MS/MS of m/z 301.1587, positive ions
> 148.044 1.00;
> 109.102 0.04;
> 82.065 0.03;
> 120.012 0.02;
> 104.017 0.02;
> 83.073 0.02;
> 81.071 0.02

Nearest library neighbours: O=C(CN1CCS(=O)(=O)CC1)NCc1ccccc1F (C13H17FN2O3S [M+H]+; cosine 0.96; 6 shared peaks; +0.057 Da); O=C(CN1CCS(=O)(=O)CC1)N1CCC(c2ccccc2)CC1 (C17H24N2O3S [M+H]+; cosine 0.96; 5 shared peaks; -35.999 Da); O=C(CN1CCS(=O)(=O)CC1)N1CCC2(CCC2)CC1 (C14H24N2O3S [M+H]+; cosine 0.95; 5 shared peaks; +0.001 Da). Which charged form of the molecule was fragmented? [M+H]+. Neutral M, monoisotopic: 300.1508. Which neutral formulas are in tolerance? C12H18F2N6O (+1.4 ppm), C14H24N2O3S (+2.2 ppm), C11H22F2N2O5 (+5.8 ppm), C16H25ClO3 (+7.3 ppm), C14H21FN2O4 (+9.6 ppm); 28 CHNOPSFCl formulas within 10 ppm. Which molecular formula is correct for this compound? C14H24N2O3S. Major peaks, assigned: 148.044 C5H10NO2S+; 109.102 C8H13+; 82.065 C5H8N+. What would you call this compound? N-[(1-cyclopropylcyclobutyl)methyl]-2-(1,1-dioxo-1lambda6-thiomorpholin-4-yl)acetamide. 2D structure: O=C(CN1CCS(=O)(=O)CC1)NCC1(C2CC2)CCC1. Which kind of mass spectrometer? Bruker timsTOF Pro 2. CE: 40 eV. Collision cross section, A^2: 179.2.
